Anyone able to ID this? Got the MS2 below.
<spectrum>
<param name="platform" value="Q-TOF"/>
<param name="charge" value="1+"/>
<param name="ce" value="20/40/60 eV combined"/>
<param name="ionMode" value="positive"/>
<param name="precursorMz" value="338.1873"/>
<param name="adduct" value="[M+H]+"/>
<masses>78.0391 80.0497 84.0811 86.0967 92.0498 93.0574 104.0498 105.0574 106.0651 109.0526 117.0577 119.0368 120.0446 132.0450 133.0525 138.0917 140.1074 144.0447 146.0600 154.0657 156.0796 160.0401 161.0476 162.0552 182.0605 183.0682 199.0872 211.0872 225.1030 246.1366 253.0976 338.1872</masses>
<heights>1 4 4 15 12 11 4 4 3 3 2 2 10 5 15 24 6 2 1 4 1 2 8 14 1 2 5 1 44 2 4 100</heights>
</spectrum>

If [M+H]+ is correct, the neutral compound is 338.1873 - 1.0073 = 337.1800 Da.
10 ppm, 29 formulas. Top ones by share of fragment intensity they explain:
C17H24FN3O3 -0.4 ppm, 70%
C11H25FN7O2P +2.6 ppm, 82%
C20H23N3O2 +3.0 ppm, 98%
C10H21F2N9O2 +4.1 ppm, 81%
C13H20FN9O +7.5 ppm, 84%
Anyone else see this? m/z 160.0401 fits C9H6NO2+ from C20H23N3O2 but nothing from C13H20FN9O.
On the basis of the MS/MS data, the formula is C20H23N3O2 (+3.0 ppm; 11 rings and double bonds).
Working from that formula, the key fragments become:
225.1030 C14H13N2O+, loss of C6H11NO
162.0552 C9H8NO2+, loss of C11H16N2
138.0917 C8H12NO+, loss of C12H12N2O
133.0525 C8H7NO+, loss of C12H17N2O
86.0967 C5H12N+, loss of C15H12N2O2
Substructures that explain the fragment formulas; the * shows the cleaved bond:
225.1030 *C1CN(Cc2ccccn2)c2ccccc2O1
162.0552 *C(=O)C1CN(*)c2ccccc2O1
138.0917 *CC(*)C(=O)N1CCCCC1
133.0525 *C1CN(*)c2ccccc2O1
Confirmed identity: 2-(piperidine-1-carbonyl)-4-[(pyridin-2-yl)methyl]-3,4-dihydro-2H-1,4-benzoxazine, C20H23N3O2, O=C(C1CN(Cc2ccccn2)c2ccccc2O1)N1CCCCC1
